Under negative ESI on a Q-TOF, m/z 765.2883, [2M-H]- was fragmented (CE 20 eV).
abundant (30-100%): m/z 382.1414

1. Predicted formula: C20H21N3O5
2. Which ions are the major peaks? 382.1414 C20H20N3O5-
